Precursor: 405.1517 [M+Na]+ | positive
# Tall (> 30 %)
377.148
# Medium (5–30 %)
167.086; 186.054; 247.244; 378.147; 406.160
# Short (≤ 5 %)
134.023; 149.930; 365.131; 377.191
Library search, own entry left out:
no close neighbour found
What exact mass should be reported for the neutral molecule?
382.1641
Best-fit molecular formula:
C20H22N4O4
Write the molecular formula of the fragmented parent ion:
C20H22N4NaO4+
Which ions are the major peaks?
377.148 C20H22N2NaO4+, 186.054 C11H8NO2+
Structure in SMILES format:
C#CCCC1(CCNC(=O)c2ccc(N3C(=O)CC(C)(C)C3=O)cc2O)N=N1
Instrument:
Bruker timsTOF Pro 2
CE:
stepped 20/40/60 eV
Collision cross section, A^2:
205.4
